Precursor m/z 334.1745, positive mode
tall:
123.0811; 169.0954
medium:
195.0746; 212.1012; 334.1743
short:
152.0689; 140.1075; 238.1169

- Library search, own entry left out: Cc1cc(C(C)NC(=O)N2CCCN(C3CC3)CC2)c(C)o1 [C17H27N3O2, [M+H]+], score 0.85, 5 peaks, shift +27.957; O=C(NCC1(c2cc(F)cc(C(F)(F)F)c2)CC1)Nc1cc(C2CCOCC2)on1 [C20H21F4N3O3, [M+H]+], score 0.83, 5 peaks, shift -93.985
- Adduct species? [M+H]+
- Monoisotopic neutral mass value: 333.1664
- What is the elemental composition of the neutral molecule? C15H22F3N3O2
- Looking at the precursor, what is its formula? C15H23F3N3O2+
- Note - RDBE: 5
- Structure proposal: Cc1cc(C(C)NC(=O)NC2CCN(CC(F)(F)F)C2)c(C)o1
- MS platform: Bruker timsTOF Pro 2
- Collision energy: 20 eV
- CCS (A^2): 173.8
